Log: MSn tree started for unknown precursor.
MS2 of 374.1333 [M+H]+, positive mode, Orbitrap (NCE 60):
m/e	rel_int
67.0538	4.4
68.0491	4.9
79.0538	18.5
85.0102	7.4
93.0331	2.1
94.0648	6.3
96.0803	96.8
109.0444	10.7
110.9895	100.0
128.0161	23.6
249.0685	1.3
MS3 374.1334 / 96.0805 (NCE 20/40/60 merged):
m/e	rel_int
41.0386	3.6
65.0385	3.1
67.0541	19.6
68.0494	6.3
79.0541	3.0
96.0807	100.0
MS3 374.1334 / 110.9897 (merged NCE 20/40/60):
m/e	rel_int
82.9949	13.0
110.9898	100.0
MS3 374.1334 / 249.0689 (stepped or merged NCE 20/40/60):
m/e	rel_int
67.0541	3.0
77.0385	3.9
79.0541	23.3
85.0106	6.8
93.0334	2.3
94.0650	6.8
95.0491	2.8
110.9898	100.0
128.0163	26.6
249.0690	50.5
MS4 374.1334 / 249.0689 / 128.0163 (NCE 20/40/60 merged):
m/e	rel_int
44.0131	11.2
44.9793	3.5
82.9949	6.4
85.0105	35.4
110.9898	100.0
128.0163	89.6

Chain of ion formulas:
C19H21FN3O2S+, minus C13H11FN2O2S gives C6H10N+
C19H21FN3O2S+, minus C14H18FN3O gives C5H3OS+
C19H21FN3O2S+, minus C7H8FN gives C12H13N2O2S+, minus C7H7NO gives C5H6NOS+
- What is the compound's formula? C19H20FN3O2S
- Proposed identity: N-[(3-FLUOROPHENYL)METHYL]-6-(THIOPHENE-2-AMIDO)-2-AZABICYCLO[2.2.1]HEPTANE-2-CARBOXAMIDE
- Write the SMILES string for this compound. O=C(NC1CC2CC1N(C(=O)NCc1cccc(F)c1)C2)c1cccs1
